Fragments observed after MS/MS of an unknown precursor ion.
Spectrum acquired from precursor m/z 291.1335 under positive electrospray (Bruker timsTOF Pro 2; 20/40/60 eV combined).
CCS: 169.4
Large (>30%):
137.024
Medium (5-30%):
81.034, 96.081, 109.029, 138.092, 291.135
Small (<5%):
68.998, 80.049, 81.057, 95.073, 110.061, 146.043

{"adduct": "[M+H]+", "formula": "C15H18N2O4", "smiles": "Cc1noc(C)c1C(C)CNC(=O)c1cc(O)cc(O)c1"}
